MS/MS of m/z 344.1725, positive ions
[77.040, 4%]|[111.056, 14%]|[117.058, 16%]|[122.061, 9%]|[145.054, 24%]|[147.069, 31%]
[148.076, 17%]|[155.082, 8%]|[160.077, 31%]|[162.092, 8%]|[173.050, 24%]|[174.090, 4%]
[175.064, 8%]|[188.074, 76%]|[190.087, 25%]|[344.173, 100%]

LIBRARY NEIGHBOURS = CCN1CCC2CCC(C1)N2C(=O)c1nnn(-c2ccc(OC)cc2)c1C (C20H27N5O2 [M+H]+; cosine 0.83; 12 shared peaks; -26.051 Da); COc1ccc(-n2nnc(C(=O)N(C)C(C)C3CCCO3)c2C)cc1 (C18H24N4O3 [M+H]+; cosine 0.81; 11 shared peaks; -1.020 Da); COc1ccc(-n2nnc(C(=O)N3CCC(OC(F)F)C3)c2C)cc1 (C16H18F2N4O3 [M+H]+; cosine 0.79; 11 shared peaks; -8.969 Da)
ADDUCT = [M+H]+
CANDIDATE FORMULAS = C17H21N5O3 (+2.3 ppm), C16H25NO7 (+6.2 ppm), C10H26FN7OS2 (+8.1 ppm), C22H21N3O (-9.4 ppm); 41 CHNOPSFCl formulas within 10 ppm
FORMULA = C17H21N5O3
PRECURSOR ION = C17H22N5O3+
FRAGMENTS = 175.064 C8H7N4O+, 155.082 C7H11N2O2+, 147.069 C7H7N4+, 122.061 C7H8NO+, 111.056 C5H7N2O+, 77.040 C6H5+
GROUPS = amide, methoxy, secondary amine, benzene ring, morpholine, pyrrolidine
SMILES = COc1ccc(-n2nnc(C(=O)N3CCOC4CNCC43)c2C)cc1
INSTRUMENT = Bruker timsTOF Pro 2
COLLISION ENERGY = 20/40/60 eV combined
CCS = 191.0
